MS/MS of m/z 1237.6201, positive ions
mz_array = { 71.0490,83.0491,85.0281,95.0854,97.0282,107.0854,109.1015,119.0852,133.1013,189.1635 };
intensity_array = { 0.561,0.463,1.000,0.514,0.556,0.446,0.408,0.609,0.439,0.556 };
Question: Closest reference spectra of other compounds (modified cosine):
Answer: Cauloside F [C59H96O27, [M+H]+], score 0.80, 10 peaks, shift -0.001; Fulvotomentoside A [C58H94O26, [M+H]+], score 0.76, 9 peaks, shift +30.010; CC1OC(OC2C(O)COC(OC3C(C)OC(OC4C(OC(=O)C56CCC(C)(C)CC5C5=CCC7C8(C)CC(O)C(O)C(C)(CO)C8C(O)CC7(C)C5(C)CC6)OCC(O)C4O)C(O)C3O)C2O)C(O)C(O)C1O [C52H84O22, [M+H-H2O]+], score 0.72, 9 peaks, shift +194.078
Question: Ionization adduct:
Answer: [M+H]+
Question: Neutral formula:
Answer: C59H96O27
Question: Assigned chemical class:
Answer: Terpene glycosides
Question: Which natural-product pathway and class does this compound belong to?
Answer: Terpenoids > Triterpenoids
Question: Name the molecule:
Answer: leiyemudanoside B
Question: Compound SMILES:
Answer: CC1OC(OC2C(CO)OC(OCC3OC(OC(=O)C45CCC(C)(C)CC4C4=CCC6C7(C)CCC(OC8OCC(O)C(OC9OC(CO)C(O)C(O)C9O)C8O)C(C)(CO)C7CCC6(C)C4(C)CC5)C(O)C(O)C3O)C(O)C2O)C(O)C(O)C1O
Question: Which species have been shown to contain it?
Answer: Akebia trifoliata, Akebia quinata
Question: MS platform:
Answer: Orbitrap ID-X
Question: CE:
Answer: 60% (normalized)
